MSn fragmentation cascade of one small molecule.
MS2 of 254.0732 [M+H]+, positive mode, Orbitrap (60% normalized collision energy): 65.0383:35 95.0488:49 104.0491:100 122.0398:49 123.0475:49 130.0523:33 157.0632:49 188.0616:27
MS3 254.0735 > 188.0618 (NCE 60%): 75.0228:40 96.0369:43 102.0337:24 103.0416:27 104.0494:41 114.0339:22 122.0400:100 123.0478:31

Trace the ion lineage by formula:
C11H10F2N3O2+ -(CH3FO2)-> C10H7FN3+
Formula	C11H9F2N3O2
Name	5-cyclopropyl-7-(difluoromethyl)pyrazolo[1,5-a]pyrimidine-2-carboxylic acid
Smiles	O=C(O)c1cc2nc(C3CC3)cc(C(F)F)n2n1
